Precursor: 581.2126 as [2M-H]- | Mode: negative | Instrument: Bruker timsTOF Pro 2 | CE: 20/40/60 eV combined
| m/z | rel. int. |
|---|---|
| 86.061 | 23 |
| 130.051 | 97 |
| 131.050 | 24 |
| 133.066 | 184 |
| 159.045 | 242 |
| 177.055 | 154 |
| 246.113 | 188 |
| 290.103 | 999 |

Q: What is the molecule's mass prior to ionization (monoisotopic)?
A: 291.1107
Q: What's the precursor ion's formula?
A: C30H33N2O10-
Q: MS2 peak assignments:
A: 290.103 C15H16NO5-, 246.113 C14H16NO3-, 159.045 C10H7O2-, 133.066 C9H9O-, 130.051 C5H8NO3-
Q: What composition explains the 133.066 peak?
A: C9H9O-
Q: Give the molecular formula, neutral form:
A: C15H17NO5
Q: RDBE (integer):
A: 8
Q: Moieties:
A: carboxylic acid, amide, benzene ring, morpholine
Q: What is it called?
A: 4-(3,4-dihydro-2H-1-benzopyran-3-carbonyl)morpholine-3-carboxylic acid
Q: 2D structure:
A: O=C(O)C1COCCN1C(=O)C1COc2ccccc2C1
